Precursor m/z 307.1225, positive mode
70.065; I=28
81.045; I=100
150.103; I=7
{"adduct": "[M+H]+", "neutral_mass": "306.1150", "formula": "C14H18N4O2S", "diagnostic_ions": "70.065 = pyrrolinium (proline/pyrrolidine immonium)", "name": "ethyl 2-{1-[(1H-pyrazol-3-yl)methyl]pyrrolidin-2-yl}-1,3-thiazole-4-carboxylate", "smiles": "CCOC(=O)c1csc(C2CCCN2Cc2cc[nH]n2)n1", "instrument": "Bruker timsTOF Pro 2", "collision_energy": "60 eV", "ccs": "166.5"}
